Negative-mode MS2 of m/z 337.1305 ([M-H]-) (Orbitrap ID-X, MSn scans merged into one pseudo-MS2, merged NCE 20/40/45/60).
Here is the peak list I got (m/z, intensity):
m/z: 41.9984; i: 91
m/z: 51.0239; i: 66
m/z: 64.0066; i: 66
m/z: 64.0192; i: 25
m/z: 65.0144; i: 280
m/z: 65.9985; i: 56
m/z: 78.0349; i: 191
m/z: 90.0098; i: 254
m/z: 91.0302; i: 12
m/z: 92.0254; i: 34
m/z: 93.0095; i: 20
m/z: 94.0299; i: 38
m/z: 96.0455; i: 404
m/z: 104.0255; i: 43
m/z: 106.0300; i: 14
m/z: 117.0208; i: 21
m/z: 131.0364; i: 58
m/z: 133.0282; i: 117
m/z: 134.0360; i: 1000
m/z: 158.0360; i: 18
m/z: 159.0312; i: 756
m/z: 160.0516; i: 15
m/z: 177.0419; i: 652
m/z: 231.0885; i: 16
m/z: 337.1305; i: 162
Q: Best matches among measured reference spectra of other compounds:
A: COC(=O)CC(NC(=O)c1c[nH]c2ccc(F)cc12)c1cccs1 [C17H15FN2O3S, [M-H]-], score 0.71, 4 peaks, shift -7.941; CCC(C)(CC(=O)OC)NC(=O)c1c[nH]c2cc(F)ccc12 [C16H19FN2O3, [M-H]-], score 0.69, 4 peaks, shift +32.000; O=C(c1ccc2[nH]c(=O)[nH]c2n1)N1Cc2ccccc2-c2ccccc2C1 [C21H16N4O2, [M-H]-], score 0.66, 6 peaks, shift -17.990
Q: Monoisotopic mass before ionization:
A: 338.1379
Q: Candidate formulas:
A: C16H20F2N4S (+0.3 ppm), C18H18N4O3 (-0.3 ppm), C15H27FO3S2 (-2.3 ppm), C11H15FN10O2 (+4.2 ppm), C15H24F2O4S (+4.3 ppm); 27 CHNOPSFCl formulas within 5 ppm
Q: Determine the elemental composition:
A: C18H18N4O3
Q: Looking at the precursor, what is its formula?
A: C18H17N4O3-
Q: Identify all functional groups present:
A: amide, alcohol, benzene ring, pyrazole, pyrimidine
Q: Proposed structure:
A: O=C(NCC1(C(O)c2ccccc2)CC1)c1c[nH]n2c(=O)ccnc12
